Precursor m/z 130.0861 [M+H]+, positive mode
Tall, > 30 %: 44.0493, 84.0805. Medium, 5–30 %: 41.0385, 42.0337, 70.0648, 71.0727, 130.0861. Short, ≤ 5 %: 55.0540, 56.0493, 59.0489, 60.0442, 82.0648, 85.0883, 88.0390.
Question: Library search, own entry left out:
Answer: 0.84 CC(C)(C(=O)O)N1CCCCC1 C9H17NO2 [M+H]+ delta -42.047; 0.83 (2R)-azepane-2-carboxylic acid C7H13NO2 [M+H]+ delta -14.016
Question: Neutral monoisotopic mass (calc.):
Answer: 129.0790
Question: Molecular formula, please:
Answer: C6H11NO2
Question: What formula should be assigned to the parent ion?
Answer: C6H12NO2+
Question: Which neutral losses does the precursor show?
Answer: CH2O2 (formic acid (or H2O + CO)) to 84.0805, C2H4O2 (acetic acid) to 70.0648
Question: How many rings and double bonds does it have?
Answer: 2
Question: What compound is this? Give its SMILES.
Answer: CN(CC(=O)O)C1CC1
Question: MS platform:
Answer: Orbitrap ID-X
Question: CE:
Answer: NCE 30
